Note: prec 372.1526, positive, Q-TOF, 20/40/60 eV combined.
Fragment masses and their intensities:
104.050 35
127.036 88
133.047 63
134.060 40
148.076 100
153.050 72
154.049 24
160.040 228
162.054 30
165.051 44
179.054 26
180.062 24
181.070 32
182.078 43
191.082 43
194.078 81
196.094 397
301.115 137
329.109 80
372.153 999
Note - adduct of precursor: [M+H]+. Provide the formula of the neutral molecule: C20H19F2N3O2. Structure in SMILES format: C1(NC(=O)c2cc3nc(C)ccc3o2)CCN(C)C1c1ccc(F)c(F)c1.
